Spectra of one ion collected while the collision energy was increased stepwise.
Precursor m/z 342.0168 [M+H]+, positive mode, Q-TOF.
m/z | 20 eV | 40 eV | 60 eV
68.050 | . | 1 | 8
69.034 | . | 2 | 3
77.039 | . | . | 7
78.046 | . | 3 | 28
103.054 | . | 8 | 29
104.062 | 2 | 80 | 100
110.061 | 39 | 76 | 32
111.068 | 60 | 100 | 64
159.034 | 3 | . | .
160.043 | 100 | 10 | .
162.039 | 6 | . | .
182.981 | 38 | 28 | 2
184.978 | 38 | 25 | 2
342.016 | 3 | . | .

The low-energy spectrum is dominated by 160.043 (C6H10NO2S+), the high-energy spectrum by 104.062 (C8H8+).
fragments	182.981 C8H8Br+; 160.043 C6H10NO2S+; 111.068 C6H9NO+; 110.061 C6H8NO+; 104.062 C8H8+; 103.054 C8H7+; 78.046 C6H6+
formula	C14H16BrNO2S
smiles	Cc1nc(CS(=O)C(C)c2cccc(Br)c2)oc1C
